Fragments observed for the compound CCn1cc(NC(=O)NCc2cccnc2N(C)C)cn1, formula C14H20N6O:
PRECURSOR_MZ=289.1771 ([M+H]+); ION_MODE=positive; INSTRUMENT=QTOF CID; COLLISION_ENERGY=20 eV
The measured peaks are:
123.0921(84%) C7H11N2+;135.0923(100%) C8H11N2+;138.0666(17%) C6H8N3O+;152.1189(2%) C8H14N3+;167.0935(4%) C7H11N4O+;178.0980(13%) C9H12N3O+;289.1777(22%) C14H21N6O+
CCS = 170.8
